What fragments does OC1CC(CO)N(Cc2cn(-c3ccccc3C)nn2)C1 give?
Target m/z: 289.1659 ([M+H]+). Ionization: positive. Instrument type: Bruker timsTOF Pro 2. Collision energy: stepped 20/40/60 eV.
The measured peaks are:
91.055 (261, C7H7+), 100.076 (169, C5H10NO+), 115.055 (307), 128.062 (172), 129.057 (113), 130.087 (359, C6H12NO2+), 142.066 (203), 143.073 (356), 144.081 (999), 261.160 (292), 289.166 (419, C15H21N4O2+)
